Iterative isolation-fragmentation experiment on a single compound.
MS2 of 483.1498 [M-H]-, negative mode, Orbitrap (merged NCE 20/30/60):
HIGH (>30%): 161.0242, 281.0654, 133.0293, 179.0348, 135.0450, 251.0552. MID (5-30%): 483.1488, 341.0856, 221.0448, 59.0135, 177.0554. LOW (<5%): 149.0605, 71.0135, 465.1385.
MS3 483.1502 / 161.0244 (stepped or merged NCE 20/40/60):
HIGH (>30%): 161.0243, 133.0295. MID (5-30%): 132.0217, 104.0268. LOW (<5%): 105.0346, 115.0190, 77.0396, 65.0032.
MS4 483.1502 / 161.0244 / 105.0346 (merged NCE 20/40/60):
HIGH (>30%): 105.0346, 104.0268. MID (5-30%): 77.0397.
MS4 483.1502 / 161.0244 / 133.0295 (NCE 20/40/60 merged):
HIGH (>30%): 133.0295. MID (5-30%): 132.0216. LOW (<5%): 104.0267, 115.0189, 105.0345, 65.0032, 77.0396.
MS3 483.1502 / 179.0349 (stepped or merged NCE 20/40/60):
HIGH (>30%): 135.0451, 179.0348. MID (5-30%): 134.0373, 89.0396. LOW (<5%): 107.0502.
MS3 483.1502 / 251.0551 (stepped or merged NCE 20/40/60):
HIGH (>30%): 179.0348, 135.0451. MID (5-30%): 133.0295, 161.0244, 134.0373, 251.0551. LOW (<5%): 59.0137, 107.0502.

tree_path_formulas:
C22H27O12-, minus C13H22O9 gives C9H5O3-, minus C2O2 gives C7H5O-
C22H27O12-, minus C13H22O9 gives C9H5O3-, minus CO gives C8H5O2-
C22H27O12-, minus C13H20O8 gives C9H7O4-
C22H27O12-, minus C10H16O6 gives C12H11O6-
Assigned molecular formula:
C22H28O12
What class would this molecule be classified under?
Hydroxycinnamic acids and derivatives
Please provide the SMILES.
CC(COC1OC(COC(=O)C=Cc2ccc(O)c(O)c2)C(O)C(O)C1O)C1(O)COC(=O)C1
